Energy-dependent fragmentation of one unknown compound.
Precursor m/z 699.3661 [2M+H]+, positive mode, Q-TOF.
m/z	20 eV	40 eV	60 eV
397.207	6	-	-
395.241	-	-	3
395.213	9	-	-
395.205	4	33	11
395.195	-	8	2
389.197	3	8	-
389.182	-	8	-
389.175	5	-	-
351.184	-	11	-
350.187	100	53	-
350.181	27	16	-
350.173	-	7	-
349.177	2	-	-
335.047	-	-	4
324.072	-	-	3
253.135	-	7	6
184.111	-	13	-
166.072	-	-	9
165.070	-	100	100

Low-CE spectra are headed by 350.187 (C21H24N3O2+); high-CE spectra are headed by 165.070 (C13H9+).
FORMULA: C21H23N3O2
NAME: N-(9H-fluoren-9-yl)-N-methyl-2-[(pyrrolidin-2-yl)formamido]acetamide
SMILES: C(=O)(NCC(=O)N(C)C1c2ccccc2-c2ccccc21)C1CCCN1
